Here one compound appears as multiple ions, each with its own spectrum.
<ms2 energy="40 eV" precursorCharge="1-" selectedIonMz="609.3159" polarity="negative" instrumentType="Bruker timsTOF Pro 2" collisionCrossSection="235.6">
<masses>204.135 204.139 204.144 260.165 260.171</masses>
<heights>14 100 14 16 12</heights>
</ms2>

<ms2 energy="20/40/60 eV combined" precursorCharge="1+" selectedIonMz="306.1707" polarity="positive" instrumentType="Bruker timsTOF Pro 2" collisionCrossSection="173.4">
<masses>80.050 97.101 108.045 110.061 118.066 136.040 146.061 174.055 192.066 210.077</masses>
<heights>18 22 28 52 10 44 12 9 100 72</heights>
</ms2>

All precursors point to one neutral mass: 305.1616 from 609.3159 as [2M-H]-; 305.1634 from 306.1707 as [M+H]+.
{"formula": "C17H23NO4", "fragments": "from the [2M-H]- precursor, 260.165 C16H22NO2-; 204.139 C13H18NO-", "smiles": "CC(C(=O)O)C(=O)Nc1ccccc1OCC1CCCCC1"}
